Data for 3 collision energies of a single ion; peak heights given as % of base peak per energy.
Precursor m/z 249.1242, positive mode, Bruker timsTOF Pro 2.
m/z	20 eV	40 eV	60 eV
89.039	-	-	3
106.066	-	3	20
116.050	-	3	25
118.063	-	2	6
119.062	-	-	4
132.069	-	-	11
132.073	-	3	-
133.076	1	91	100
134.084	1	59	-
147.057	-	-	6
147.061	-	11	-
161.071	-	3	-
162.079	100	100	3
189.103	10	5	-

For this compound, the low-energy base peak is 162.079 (C9H10N2O+) and the high-energy base peak is 133.076 (C8H9N2+).
{"adduct": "[M+H]+", "fragments": "162.079 C9H10N2O+, 134.084 C8H10N2+, 133.076 C8H9N2+, 132.069 C8H8N2+, 116.050 C8H6N+, 106.066 C7H8N+", "formula": "C13H16N2O3", "name": "methyl 2-[(1-methyl-2-oxo-2,3-dihydro-1H-indol-5-yl)amino]propanoate", "smiles": "c1c(NC(C)C(=O)OC)ccc2c1CC(=O)N2C"}
